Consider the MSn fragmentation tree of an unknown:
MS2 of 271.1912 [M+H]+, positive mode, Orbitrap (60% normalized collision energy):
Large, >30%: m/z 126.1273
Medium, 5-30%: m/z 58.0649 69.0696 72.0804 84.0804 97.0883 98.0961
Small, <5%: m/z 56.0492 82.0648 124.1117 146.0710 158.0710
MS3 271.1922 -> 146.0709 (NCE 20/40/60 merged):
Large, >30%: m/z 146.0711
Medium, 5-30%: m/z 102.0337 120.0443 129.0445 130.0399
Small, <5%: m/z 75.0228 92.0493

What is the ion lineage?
C16H23N4+ -(C8H15N)-> C8H8N3+
What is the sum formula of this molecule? C16H22N4
Putative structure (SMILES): CCN1CCC(CNc2ncnc3ccccc23)CC1
